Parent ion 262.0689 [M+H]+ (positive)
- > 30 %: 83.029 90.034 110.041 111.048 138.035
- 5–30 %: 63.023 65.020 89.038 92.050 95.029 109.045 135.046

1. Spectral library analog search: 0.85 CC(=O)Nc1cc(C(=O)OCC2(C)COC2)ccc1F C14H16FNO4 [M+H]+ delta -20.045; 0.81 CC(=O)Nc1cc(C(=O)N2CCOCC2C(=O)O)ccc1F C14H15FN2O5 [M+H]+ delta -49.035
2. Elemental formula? C11H10F3NO3
3. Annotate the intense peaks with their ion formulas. 138.035 C7H5FNO+; 111.048 C6H6FN+; 110.041 C6H5FN+; 95.029 C6H4F+; 92.050 C6H6N+; 90.034 C6H4N+; 65.020 C2H3F2+
4. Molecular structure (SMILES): CC(=O)Nc1cc(C(=O)OCC(F)F)ccc1F
5. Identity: 2,2-difluoroethyl 3-acetamido-4-fluorobenzoate
6. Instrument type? Bruker timsTOF Pro 2
7. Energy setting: 60 eV
8. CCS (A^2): 158.6
